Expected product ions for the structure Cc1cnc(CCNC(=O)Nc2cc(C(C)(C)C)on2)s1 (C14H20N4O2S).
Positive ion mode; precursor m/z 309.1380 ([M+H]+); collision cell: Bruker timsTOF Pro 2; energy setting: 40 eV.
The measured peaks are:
73.0105:5 114.0375:50[C5H8NS+] 116.0332:3 126.0378:34[C6H8NS+] 141.1029:7[C7H13N2O+] 143.0645:14[C6H11N2S+] 167.0822:100[C8H11N2O2+] 169.0435:17[C7H9N2OS+]
